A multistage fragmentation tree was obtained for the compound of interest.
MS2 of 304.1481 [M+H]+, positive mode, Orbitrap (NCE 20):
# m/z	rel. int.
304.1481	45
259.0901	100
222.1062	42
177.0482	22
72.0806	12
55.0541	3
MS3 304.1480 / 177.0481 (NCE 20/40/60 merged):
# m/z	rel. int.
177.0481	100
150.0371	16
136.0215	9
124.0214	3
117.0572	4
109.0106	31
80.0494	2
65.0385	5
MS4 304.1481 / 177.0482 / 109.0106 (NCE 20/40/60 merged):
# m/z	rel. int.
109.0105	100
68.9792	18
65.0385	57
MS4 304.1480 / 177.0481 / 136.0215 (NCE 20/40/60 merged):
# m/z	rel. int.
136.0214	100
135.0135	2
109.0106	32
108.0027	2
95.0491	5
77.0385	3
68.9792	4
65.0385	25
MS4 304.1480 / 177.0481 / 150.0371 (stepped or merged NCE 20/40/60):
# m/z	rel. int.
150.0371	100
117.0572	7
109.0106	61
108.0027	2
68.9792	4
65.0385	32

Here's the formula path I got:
C16H22N3OS+, minus C7H13NO gives C9H9N2S+, minus C2H3N gives C7H6NS+
C16H22N3OS+, minus C7H13NO gives C9H9N2S+, minus CHN gives C8H8NS+
{"formula": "C16H21N3OS", "smiles": "C(=O)(C1CCC1)N(CCN(C)C)c1nc2ccccc2s1"}
